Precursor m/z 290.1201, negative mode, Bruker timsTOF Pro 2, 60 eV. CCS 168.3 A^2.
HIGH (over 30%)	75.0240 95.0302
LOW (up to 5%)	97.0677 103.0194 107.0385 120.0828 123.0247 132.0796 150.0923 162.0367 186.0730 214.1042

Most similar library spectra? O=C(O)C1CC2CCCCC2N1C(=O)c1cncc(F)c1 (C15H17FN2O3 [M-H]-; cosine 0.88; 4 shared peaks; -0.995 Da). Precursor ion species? [M-H]-. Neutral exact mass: 291.1271. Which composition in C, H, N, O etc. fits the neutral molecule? C16H18FNO3. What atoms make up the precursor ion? C16H17FNO3-. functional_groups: carboxylic acid; amide; benzene ring; pyrrolidine; aryl fluoride. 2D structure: O=C(O)C1CC2CCCCC2N1C(=O)c1cccc(F)c1.
